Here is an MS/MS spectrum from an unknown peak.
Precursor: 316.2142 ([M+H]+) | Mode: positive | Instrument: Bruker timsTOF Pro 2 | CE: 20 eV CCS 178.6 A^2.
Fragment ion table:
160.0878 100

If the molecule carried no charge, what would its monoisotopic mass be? 315.2059. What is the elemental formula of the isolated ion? C17H26N5O+. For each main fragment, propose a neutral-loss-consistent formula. 160.0878 C9H10N3+. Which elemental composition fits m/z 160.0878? C9H10N3+. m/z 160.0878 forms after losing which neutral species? C8H16N2O. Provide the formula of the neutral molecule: C17H25N5O. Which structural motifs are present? secondary amine; tertiary amine; pyridine; morpholine; pyrazole. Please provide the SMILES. Cc1nn(C)c2ncc(CNCC3CN(C4CC4)CCO3)cc12. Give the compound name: [(4-cyclopropylmorpholin-2-yl)methyl]({1,3-dimethyl-1H-pyrazolo[3,4-b]pyridin-5-yl}methyl)amine.
